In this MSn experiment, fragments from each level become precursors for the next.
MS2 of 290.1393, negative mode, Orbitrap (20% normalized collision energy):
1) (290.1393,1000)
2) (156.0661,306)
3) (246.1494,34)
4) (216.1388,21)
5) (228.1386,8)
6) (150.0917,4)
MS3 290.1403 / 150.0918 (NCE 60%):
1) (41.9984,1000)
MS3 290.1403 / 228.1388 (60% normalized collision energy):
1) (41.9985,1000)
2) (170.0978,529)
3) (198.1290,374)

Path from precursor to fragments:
C16H20NO4-, minus C7H8O3 gives C9H12NO-
C16H20NO4-, minus CH2O3 gives C15H18NO-
- Precursor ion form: [M-H]-
- So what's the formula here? C16H21NO4
- Proposed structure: O=C(O)C1CC2OCCC2N1C(=O)C1CC2C=CC1CC2
